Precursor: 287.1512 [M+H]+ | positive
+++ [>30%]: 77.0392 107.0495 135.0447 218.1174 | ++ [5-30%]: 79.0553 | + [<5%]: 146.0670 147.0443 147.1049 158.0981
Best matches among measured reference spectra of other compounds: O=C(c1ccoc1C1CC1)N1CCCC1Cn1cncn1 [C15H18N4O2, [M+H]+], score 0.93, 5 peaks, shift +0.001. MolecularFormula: C15H18N4O2. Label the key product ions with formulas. 218.1174 C13H16NO2+, 135.0447 C8H7O2+, 107.0495 C7H7O+. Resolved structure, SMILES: O=C(c1ccoc1C1CC1)N1CCCC1Cn1ccnn1. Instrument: Bruker timsTOF Pro 2. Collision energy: 40 eV. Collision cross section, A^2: 167.0.
